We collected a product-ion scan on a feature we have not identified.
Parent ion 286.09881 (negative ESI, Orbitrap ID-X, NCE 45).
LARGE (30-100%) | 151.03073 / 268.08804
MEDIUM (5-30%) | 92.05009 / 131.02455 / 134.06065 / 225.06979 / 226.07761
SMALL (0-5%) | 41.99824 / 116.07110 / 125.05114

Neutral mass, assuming [M-H]-: 286.09881 + 1.0073 = 287.1061 Da.
There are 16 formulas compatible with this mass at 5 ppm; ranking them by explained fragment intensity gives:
C15H14FN3O2 -3.2 ppm, 100%
C8H11F2N9O +2.2 ppm, 80%
C16H18NO2P -5.0 ppm, 52%
Assigned: C15H14FN3O2; ppm error -3.2; rings + double bonds 10.
Top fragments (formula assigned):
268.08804 C15H11FN3O-, loss of water (H2O)
226.07761 C13H9FN3-, loss of C2H4O2
225.06979 C13H8FN3-, loss of C2H5O2
134.06065 C8H8NO-, loss of C7H5FN2O
131.02455 C7H3N2O-, loss of C8H10FNO
125.05114 C6H6FN2-, loss of C9H7NO2
92.05009 C6H6N-, loss of C9H7FN2O2
Cleaved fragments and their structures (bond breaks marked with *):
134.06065 *c1ccc(NC(C)=O)cc1
125.05114 *Nc1ccc(F)cc1N
The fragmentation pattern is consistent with CC(=O)Nc1ccc(C(=O)Nc2ccc(F)cc2N)cc1, formula C15H14FN3O2.
